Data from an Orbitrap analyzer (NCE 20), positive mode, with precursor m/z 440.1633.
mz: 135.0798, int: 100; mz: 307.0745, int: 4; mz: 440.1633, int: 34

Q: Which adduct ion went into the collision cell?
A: [M+H]+
Q: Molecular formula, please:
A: C23H25N3O4S
Q: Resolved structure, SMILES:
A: COc1ccc(CCNC(=O)c2cc(-c3ccccc3)n(C3CCS(=O)(=O)C3)n2)cc1
